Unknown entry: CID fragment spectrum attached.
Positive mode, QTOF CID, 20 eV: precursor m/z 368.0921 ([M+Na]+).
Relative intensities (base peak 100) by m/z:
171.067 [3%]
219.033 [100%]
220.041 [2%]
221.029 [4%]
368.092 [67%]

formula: C18H19NO4S
smiles: c1cc(CS(=O)CC(=O)Nc2ccc(C)cc2)c2c(c1)OCCO2
